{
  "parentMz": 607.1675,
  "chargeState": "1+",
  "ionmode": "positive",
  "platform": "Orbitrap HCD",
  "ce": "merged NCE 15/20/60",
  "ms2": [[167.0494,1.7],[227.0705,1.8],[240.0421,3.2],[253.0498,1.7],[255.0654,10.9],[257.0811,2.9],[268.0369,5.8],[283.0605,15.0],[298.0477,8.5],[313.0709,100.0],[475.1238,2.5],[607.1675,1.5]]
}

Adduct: [M+H]+
Formula: C28H30O15
Fragments: 313.0709 C17H13O6+, 298.0477 C16H10O6+, 283.0605 C16H11O5+, 268.0369 C15H8O5+, 255.0654 C15H11O4+
Smiles: COc1cc2c(=O)c(-c3ccc4c(c3)OCO4)coc2cc1OC1OC(COC2OCC(O)(CO)C2O)C(O)C(O)C1O
